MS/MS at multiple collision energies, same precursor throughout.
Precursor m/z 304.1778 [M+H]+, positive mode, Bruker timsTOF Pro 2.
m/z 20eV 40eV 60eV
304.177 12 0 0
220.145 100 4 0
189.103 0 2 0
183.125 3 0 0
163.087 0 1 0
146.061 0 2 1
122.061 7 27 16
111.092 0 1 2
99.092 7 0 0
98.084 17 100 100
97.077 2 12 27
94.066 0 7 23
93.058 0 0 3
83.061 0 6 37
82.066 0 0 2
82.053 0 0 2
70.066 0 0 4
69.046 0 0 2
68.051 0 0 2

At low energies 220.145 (C12H18N3O+) dominates the spectrum; 98.084 (C5H10N2+) does so at high energies.
{"fragments": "220.145 C12H18N3O+; 122.061 C7H8NO+; 98.084 C5H10N2+; 97.077 C5H9N2+; 94.066 C6H8N+; 83.061 C4H7N2+", "formula": "C15H21N5O2", "smiles": "n1c(C)ccc(O)c1CN1CCN(C)C(c2nc(C)no2)C1"}
